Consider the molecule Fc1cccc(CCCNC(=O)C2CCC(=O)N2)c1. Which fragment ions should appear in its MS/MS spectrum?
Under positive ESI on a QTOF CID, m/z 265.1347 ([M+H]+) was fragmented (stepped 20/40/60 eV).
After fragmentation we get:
strong (>30%): 84.0447 109.0451 154.1032 265.1361
medium (5-30%): 137.0760
weak (<5%): 83.0295
Ion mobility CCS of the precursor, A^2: 155.4
